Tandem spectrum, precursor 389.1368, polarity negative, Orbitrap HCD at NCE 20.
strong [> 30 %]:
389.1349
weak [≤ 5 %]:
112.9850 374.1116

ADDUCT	[M-H]-
FORMULA	C20H18N6O3
SMILES	COc1ccc(-c2cc3nccn3c(Nc3ncccc3C(N)=O)n2)cc1OC
NAME	BAY 61-3606
